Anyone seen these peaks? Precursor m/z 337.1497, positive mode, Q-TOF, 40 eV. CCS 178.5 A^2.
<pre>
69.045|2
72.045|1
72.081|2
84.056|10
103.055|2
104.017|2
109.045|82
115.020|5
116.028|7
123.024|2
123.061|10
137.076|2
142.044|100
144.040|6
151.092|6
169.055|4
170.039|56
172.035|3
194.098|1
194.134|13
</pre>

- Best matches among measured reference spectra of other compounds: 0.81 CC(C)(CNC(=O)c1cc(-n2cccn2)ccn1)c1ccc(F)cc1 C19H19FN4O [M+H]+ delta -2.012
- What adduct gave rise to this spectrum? [M+H]+
- Calculate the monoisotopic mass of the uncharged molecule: 336.1420
- Formulas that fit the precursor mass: C17H27Cl2FO (+0.4 ppm), C16H21FN4OS (+1.2 ppm), C20H23ClF2 (-9.6 ppm), C13H22ClF5N2 (+9.7 ppm); 52 CHNOPSFCl formulas within 10 ppm
- Chemical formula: C16H21FN4OS
- Suggested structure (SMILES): C(=O)(NCC(C)(C)c1ccccc1F)C(C)Sc1nncn1C
- Assigned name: N-[2-(2-fluorophenyl)-2-methylpropyl]-2-[(4-methyl-4H-1,2,4-triazol-3-yl)sulfanyl]propanamide
